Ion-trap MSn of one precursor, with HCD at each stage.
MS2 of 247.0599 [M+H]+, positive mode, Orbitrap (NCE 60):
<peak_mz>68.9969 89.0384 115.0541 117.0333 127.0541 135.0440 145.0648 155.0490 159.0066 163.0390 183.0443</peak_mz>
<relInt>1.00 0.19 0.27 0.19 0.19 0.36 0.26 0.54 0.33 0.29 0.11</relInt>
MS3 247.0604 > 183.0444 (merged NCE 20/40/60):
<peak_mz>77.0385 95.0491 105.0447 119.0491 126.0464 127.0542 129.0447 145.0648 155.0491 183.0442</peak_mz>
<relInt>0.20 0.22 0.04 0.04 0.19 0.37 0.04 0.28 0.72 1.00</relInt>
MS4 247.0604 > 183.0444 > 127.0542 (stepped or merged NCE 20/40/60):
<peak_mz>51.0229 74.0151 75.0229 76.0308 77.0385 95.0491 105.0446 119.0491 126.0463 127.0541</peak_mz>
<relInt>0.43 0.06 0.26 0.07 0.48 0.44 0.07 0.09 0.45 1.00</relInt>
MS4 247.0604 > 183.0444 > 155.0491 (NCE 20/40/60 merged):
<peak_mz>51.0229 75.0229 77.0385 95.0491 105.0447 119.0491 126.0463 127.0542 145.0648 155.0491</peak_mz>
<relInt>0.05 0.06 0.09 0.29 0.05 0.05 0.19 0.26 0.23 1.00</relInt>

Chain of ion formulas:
C13H11O5+ -(CH4O3)-> C12H7O2+ -(C2O2)-> C10H7+
C13H11O5+ -(CH4O3)-> C12H7O2+ -(CO)-> C11H7O+
{"formula": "C13H10O5", "np_class": "Shikimates and Phenylpropanoids / Styrylpyrones", "name": "hispidin", "smiles": "c1(=O)cc(O)cc(C=Cc2ccc(O)c(O)c2)o1"}
